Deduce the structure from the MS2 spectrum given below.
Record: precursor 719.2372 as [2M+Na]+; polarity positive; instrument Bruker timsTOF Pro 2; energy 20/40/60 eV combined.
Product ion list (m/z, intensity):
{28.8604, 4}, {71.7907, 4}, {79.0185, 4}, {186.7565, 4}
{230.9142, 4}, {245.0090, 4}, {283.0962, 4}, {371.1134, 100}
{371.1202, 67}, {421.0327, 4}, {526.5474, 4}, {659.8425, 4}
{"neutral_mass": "348.1256", "precursor_ion": "C32H40N8NaO6S2+", "formula": "C16H20N4O3S", "groups": "amide; benzene ring; morpholine; thiazole", "smiles": "CCC(=O)NCC(=O)Nc1ccc2nc(N3CCOCC3)sc2c1"}
